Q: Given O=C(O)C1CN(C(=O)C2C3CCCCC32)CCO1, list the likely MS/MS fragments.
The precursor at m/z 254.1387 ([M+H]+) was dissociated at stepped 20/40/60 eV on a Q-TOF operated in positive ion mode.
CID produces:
77.039 5 C6H5+
79.055 12 C6H7+
81.034 4 C5H5O+
81.071 3 C6H9+
86.060 5 C4H8NO+
93.070 3 C7H9+
95.086 34 C7H11+
123.081 100 C8H11O+
130.050 3 C5H8NO3+
132.067 8 C5H10NO3+
208.134 4 C12H18NO2+
254.140 26 C13H20NO4+
Collision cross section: 155.7
